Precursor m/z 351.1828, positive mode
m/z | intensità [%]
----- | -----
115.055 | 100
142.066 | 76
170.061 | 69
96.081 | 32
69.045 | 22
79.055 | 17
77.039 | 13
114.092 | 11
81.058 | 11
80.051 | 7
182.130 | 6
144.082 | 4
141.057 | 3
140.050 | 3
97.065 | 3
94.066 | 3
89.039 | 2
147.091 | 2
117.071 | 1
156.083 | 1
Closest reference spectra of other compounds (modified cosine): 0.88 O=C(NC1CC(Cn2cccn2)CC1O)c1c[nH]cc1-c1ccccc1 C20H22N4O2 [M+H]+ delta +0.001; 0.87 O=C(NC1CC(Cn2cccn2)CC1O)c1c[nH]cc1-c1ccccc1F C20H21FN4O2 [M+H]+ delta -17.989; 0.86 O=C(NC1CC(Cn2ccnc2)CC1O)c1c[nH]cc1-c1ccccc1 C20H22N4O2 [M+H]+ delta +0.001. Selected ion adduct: [M+H]+. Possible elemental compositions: C13H22N10S (+1.6 ppm), C20H22N4O2 (+3.6 ppm), C12H27ClN8S (-3.6 ppm); 43 CHNOPSFCl formulas within 10 ppm. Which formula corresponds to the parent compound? C20H22N4O2. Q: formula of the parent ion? C20H23N4O2+. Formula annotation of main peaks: 170.061 C11H8NO+, 142.066 C10H8N+, 96.081 C6H10N+, 79.055 C6H7+, 69.045 C3H5N2+. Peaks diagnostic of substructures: 77.039 = phenyl. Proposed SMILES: O=C(NC1CC(Cn2ccnc2)CC1O)c1[nH]ccc1-c1ccccc1. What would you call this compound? rac-N-[(1R,2R)-2-hydroxy-4-[(1H-imidazol-1-yl)methyl]cyclopentyl]-3-phenyl-1H-pyrrole-2-carboxamide. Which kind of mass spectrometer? Bruker timsTOF Pro 2. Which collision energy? 60 eV. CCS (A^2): 190.0.
